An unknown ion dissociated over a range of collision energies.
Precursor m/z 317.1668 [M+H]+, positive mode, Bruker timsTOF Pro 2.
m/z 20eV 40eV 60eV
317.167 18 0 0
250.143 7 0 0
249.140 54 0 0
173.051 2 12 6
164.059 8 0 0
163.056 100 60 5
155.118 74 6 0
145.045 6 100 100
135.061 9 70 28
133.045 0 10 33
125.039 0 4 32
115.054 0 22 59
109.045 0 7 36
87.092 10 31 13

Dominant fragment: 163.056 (C10H8FO+) at low energy, 145.045 (C10H6F+) at high energy.
fragments	249.140 C14H18FN2O+; 163.056 C10H8FO+; 155.118 C8H15N2O+; 145.045 C10H6F+; 135.061 C9H8F+; 133.045 C9H6F+; 125.039 C10H5+; 115.054 C9H7+
formula	C18H21FN2O2
smiles	O=C(C1CC1)N1CCN(C(=O)C2CC2c2ccc(F)cc2)CC1
name	1-cyclopropanecarbonyl-4-[2-(4-fluorophenyl)cyclopropanecarbonyl]piperazine
